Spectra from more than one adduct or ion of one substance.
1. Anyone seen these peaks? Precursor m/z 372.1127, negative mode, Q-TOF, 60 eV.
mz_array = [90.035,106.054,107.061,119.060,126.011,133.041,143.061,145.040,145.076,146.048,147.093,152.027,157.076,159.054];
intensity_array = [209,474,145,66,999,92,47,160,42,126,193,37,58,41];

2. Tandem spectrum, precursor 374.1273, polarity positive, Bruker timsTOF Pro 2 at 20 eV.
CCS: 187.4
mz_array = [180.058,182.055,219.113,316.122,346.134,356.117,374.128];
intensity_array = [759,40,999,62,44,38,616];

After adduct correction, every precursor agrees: 373.1200 from 372.1127 as [M-H]-, 373.1200 from 374.1273 as [M+H]+.
Write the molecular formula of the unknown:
C19H20ClN3O3
Which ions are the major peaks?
from the [M+H]+ precursor, 356.117 C19H19ClN3O2+, 346.134 C18H21ClN3O2+, 316.122 C17H19ClN3O+, 219.113 C12H15N2O2+, 180.058 C10H11ClN+
Top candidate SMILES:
O=C(CO)Nc1cccc(NC2CCCN(c3ccccc3Cl)C2=O)c1
